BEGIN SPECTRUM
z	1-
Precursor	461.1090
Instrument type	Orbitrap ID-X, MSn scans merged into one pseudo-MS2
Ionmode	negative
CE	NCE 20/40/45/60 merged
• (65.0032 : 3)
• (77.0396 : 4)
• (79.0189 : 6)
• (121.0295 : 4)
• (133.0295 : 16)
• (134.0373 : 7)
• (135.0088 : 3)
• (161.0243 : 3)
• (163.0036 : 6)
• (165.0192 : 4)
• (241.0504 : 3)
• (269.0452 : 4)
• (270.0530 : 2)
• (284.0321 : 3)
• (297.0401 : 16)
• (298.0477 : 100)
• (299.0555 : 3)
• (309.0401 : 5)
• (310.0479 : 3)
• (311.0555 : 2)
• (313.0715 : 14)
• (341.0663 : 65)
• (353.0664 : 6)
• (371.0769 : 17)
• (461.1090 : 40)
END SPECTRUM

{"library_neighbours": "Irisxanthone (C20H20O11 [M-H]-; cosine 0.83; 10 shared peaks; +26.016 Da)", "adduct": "[M-H]-", "formula": "C22H22O11", "fragments": "371.0769 C19H15O8-; 341.0663 C18H13O7-; 298.0477 C16H10O6-", "class": "Phenylpropanoids and polyketides / Flavonoids", "np_class": "Shikimates and Phenylpropanoids / Flavonoids", "smiles": "COc1cc(-c2cc(=O)c3c(O)c(C4OC(CO)C(O)C(O)C4O)c(O)cc3o2)ccc1O", "name": "Isoscoparin", "reported_from": "Isatis tinctoria, Gentiana sino-ornata, Gentiana orbicularis, Gentiana lutea and others"}
